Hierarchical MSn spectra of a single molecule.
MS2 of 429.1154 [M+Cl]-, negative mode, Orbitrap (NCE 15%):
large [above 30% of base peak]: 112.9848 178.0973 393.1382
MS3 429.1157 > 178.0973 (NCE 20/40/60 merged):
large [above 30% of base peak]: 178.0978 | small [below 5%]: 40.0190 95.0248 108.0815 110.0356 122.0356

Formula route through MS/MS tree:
C18H23ClFN4O3S- -(C9H11ClFNO2S)-> C9H12N3O-
1. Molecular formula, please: C18H23FN4O3S
2. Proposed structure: Cc1cc(S(=O)(=O)NCCOc2cc(N3CCCCC3)ncn2)ccc1F
